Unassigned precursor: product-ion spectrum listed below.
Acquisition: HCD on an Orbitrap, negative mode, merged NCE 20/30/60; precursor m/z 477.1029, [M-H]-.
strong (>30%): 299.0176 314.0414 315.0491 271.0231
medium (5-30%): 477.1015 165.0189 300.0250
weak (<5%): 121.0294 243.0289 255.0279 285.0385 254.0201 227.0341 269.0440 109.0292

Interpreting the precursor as [M-H]- gives M = 477.1029 + 1.0073, i.e. 478.1102 Da.
Tolerance 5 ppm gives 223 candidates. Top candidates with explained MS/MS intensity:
C21H17F3N4O6 +0.3 ppm, 98%
C19H14N10O6 +0.8 ppm, 99%
C23H23FO8S +0.9 ppm, 100%
C22H22O12 -2.0 ppm, 99%
Equal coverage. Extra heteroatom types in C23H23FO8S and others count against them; C22H22O12 stands (-2.0 ppm, RDBE 12).
Identify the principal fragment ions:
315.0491 C16H11O7-, loss of an anhydrohexose (C6H10O5)
314.0414 C16H10O7-, loss of C6H11O5
300.0250 C15H8O7-, loss of C7H13O5
299.0176 C15H7O7-, loss of C7H14O5
271.0231 C14H7O6-, loss of C8H14O6
255.0279 C14H7O5-, loss of C8H14O7
243.0289 C13H7O5-, loss of C9H14O7
Fragment-to-structure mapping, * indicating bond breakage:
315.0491 *Oc1c(-c2ccc(O)c(O)c2)oc2cc(OC)cc(O)c2c1=O
314.0414 *Oc1c(-c2ccc(O)c(O)c2)oc2cc(OC)cc(O)c2c1=O
300.0250 *Oc1cc(O)c2c(=O)c(O*)c(-c3ccc(O)c(O)c3)oc2c1
299.0176 *Oc1cc(O)c2c(=O)c(O*)c(-c3ccc(O)c(O)c3)oc2c1
Taken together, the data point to Rhamnetin 3-O- (C22H22O12; COc1cc(O)c2c(=O)c(OC3OC(CO)C(O)C(O)C3O)c(-c3ccc(O)c(O)c3)oc2c1).
Classification: Flavonoids / Flavonoid glycosides
